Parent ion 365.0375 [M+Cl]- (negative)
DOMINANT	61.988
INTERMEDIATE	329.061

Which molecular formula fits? C16H12ClFN4O
Which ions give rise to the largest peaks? 329.061 C16H11ClFN4O-
Substructures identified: amide; benzene ring; pyridine; pyrazole; aryl fluoride; aryl chloride
Elucidated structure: O=C(NCc1ccc(F)c(Cl)c1)c1ccc(-n2cccn2)nc1
MS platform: Orbitrap ID-X
Which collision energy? NCE 15%
